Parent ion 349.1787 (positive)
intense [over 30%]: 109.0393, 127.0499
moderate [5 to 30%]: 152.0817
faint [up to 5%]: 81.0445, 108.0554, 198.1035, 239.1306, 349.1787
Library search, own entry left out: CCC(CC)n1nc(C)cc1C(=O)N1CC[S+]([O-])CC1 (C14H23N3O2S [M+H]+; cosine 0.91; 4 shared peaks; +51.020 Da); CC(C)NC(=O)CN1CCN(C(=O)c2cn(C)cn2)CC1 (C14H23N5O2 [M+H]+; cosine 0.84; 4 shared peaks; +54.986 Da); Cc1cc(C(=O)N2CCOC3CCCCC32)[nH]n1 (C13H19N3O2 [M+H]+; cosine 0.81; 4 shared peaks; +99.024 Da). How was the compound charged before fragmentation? [M+H]+. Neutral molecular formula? C16H21FN6O2. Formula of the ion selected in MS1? C16H22FN6O2+. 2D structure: CC(C)c1nc(N2CCN(C(=O)c3cn(C)cn3)CC2)[nH]c(=O)c1F. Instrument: Orbitrap ID-X. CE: NCE 45.
